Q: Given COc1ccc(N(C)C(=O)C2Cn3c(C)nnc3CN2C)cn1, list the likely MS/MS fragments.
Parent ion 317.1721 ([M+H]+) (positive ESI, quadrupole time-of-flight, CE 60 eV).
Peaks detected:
strong (>30%): 84.057 97.064 109.077 110.073 124.064 137.073 151.099
medium (5-30%): 82.066 83.061 94.053 96.045 96.056 107.061 123.056 134.072 135.056 139.087 148.064 149.083 151.087
Ion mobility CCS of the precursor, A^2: 175.6
